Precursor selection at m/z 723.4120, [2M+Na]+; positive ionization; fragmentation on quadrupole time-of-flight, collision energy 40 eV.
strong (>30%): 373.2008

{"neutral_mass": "350.2107", "formula": "C21H26N4O"}
